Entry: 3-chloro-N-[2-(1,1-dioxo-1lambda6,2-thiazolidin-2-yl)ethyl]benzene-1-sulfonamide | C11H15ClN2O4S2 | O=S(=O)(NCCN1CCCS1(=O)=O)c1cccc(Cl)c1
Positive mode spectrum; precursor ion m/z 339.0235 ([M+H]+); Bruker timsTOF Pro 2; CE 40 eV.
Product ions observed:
#m/z	height	label
84.082	116	C5H10N+
111.000	1000	C6H4Cl+
120.012	30	C3H6NO2S+
129.011	27	C4H5N2OS+
134.028	136	C4H8NO2S+
139.006	97
148.043	264	C5H10NO2S+
174.962	270	C6H4ClO2S+
218.004	72	C8H9ClNO2S+
